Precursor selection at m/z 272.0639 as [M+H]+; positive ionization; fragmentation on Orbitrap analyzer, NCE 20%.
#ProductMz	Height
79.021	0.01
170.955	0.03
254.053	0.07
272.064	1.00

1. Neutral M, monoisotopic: 271.0569
2. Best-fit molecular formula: C11H8F3N3O2
3. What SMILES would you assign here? O=C(O)c1cc2nc(C3CC3)cc(C(F)(F)F)n2n1
